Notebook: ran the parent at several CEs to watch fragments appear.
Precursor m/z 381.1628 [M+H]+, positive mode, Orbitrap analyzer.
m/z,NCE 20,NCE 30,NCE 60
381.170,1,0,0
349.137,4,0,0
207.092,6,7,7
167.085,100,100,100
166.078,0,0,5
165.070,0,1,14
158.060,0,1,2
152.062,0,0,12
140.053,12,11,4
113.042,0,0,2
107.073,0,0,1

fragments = 167.085 C13H11+; 165.070 C13H9+; 140.053 C7H10NS+
formula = C22H24N2O2S
smiles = COC(CNC(=O)NC(c1ccccc1)c1ccccc1)c1ccc(C)s1
